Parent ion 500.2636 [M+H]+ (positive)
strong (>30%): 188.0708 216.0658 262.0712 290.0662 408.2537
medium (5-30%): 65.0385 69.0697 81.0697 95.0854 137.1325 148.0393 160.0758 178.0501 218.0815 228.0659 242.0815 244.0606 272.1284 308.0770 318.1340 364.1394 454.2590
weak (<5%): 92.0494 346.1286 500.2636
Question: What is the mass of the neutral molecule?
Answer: 499.2570
Question: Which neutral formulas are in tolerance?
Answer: C19H34ClF4N9 (+0.3 ppm), C18H35F2N7O7 (-0.6 ppm), C28H37NO7 (-1.4 ppm), C22H43Cl2N3O5 (-3.3 ppm), C21H34F5N5O3 (-3.7 ppm); 77 CHNOPSFCl formulas within 5 ppm
Question: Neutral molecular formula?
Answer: C28H37NO7
Question: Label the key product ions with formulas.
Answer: 454.2590 C27H36NO5+; 408.2537 C26H34NO3+; 308.0770 C14H14NO7+; 290.0662 C14H12NO6+; 262.0712 C13H12NO5+; 216.0658 C12H10NO3+; 188.0708 C11H10NO2+; 148.0393 C8H6NO2+
Question: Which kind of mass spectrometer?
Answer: Orbitrap ID-X, MSn scans merged into one pseudo-MS2
Question: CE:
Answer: stepped or merged NCE 20/30/40/60
